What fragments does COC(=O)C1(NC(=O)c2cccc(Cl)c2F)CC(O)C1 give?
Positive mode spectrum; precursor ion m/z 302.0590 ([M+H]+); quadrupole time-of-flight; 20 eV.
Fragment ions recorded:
156.985 (100), 214.044 (10), 242.038 (30), 252.022 (5), 270.034 (11)
Collision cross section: 163.4
